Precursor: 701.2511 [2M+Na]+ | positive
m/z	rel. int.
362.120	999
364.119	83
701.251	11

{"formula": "C17H22FNO3S", "instrument": "Bruker timsTOF Pro 2", "collision_energy": "stepped 20/40/60 eV", "ccs": "257.9"}
